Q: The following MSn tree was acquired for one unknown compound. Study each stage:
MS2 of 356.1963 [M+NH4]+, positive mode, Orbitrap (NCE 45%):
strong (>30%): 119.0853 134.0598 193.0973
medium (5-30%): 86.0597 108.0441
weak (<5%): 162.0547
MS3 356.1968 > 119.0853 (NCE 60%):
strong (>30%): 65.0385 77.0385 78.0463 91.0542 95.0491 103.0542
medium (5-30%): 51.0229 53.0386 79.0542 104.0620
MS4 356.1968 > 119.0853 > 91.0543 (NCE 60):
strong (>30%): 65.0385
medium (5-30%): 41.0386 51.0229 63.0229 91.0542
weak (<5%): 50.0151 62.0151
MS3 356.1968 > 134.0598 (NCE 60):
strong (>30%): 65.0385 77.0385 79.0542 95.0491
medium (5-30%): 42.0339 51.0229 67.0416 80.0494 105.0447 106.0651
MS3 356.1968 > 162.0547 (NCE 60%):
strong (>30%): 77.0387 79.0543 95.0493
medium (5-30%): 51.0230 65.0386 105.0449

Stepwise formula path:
C20H26N3O3+ -(C11H15N3O3)-> C9H11+ -(C2H4)-> C7H7+
C20H26N3O3+ -(C12H18N2O2)-> C8H8NO+
C20H26N3O3+ -(C11H18N2O)-> C9H8NO2+
What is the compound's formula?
C20H22N2O3
Q: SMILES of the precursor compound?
CNC(=O)C1CN(C(=O)Cc2cc(C)ccc2C)c2ccccc2O1
